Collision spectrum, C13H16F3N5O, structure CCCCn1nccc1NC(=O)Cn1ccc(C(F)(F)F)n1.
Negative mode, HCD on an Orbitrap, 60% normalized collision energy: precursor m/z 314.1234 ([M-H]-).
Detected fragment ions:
+++ (30-100%) at m/z 129.0270,135.0176.
++ (5-30%) at m/z 68.9955,89.0144,82.0097,109.0208,82.0409.
+ (0-5%) at m/z 175.0127,99.0053,87.0051,62.0034,79.0302.
